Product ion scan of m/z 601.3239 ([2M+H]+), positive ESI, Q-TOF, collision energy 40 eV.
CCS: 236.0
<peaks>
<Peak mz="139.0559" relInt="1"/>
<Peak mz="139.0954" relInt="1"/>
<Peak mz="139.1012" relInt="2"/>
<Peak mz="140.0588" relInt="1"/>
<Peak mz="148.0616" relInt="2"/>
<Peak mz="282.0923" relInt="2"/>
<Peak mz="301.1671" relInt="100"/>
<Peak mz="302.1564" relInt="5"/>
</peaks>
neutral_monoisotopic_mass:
300.1586
Deduce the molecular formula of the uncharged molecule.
C16H20N4O2
Which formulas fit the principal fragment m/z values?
301.1671 C16H21N4O2+
Name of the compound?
1-{3-methyl-5H,6H,7H,8H-[1,2,4]triazolo[4,3-a]pyrazin-7-yl}-4-phenoxybutan-1-one
Elucidated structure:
Cc1nnc2n1CCN(C(=O)CCCOc1ccccc1)C2
